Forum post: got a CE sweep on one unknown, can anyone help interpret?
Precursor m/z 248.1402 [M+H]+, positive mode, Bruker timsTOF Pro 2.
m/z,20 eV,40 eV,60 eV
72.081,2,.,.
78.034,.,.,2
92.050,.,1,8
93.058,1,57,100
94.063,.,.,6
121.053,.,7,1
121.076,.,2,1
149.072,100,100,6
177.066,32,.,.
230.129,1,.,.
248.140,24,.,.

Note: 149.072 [C8H9N2O+] is the top peak at low CE, replaced by 93.058 [C6H7N+] once the energy is high.
Which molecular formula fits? C13H17N3O2
Molecular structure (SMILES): C(=O)(CNC(=O)c1ccnc(C)c1)N1CCCC1
